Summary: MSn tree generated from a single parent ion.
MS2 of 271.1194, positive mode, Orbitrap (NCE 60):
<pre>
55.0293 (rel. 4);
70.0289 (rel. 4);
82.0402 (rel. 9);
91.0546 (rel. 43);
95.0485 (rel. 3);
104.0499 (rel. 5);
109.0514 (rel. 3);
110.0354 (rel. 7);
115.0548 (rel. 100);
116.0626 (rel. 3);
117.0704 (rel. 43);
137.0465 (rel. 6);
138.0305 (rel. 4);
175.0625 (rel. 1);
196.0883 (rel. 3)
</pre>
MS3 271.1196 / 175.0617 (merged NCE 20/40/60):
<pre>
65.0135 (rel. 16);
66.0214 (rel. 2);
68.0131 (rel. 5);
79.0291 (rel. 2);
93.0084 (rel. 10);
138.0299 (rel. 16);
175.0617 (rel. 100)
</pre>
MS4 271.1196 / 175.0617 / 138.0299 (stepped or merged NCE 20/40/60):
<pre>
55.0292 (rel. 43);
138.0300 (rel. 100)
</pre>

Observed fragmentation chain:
C14H15N4O2+, minus C6H8O gives C8H7N4O+
Ion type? [M+H]+. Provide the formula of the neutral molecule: C14H14N4O2. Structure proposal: O=C(NO)c1cnc(NC2(c3ccccc3)CC2)nc1.
